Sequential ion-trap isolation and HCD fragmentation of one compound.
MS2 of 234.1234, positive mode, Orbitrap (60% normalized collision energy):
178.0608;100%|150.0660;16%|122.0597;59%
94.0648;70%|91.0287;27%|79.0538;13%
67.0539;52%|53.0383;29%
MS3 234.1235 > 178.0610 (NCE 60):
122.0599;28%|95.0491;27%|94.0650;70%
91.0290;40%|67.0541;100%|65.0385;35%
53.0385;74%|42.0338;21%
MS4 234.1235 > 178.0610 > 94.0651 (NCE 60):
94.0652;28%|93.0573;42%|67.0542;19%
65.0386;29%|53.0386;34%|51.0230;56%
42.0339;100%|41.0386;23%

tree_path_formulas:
C12H16N3O2+ -(C4H8)-> C8H8N3O2+
So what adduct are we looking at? [M+H]+
Identify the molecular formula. C12H15N3O2
Can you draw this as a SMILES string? OC(=O)c1cc(C)nc2c1cnn2C(C)CC
